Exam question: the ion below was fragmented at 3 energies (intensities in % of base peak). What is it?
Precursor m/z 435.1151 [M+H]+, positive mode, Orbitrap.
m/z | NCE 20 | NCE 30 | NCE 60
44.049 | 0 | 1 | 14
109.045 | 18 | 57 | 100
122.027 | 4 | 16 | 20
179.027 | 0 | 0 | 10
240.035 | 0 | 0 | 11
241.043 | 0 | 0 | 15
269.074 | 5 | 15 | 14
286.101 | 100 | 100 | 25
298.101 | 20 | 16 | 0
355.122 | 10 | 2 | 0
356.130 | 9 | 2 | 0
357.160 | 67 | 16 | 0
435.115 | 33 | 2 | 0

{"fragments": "298.101 C16H16N3OS+; 286.101 C15H16N3OS+; 269.074 C15H13N2OS+; 241.043 C13H9N2OS+; 122.027 C3H8NO2S+; 44.049 C2H6N+", "formula": "C19H22N4O4S2", "smiles": "CCOc1cccc2sc(N(Cc3ccccn3)C(=O)CN(C)S(C)(=O)=O)nc12"}
